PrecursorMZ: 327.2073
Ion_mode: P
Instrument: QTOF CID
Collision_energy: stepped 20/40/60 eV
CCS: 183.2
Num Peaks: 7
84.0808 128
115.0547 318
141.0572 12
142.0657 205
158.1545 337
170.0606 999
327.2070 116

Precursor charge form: [M+H]+
Determine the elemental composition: C20H26N2O2
In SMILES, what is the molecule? CC(C)COC1CCN(C(=O)c2c[nH]cc2-c2ccccc2)CC1
What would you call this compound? 4-(2-methylpropoxy)-1-(4-phenyl-1H-pyrrole-3-carbonyl)piperidine
